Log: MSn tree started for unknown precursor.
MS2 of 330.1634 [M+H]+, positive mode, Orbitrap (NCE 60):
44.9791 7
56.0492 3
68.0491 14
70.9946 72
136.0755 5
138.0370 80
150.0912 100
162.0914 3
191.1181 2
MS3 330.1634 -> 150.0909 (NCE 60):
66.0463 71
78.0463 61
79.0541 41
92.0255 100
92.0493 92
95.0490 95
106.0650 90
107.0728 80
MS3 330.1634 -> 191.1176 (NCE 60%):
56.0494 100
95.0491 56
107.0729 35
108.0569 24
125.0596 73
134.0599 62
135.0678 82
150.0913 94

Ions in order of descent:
C18H24N3OS+ -(C9H12N2S)-> C9H12NO+
C18H24N3OS+ -(C7H9NS)-> C11H15N2O+
1. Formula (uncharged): C18H23N3OS
2. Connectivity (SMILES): COc1cccc(N2CCN(Cc3csc(C4CC4)n3)CC2)c1
3. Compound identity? 1-[(2-cyclopropyl-1,3-thiazol-4-yl)methyl]-4-(3-methoxyphenyl)piperazine
